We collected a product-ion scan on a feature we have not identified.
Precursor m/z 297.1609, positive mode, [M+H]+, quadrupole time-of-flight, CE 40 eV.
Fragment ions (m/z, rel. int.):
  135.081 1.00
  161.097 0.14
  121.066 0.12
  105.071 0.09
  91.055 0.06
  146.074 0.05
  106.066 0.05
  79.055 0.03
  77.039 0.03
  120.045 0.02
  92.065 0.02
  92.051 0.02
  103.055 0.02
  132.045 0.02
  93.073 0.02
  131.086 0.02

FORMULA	C18H20N2O2
SMILES	COc1ccc2c(c1)CCCN(C(=O)Nc1ccccc1)C2
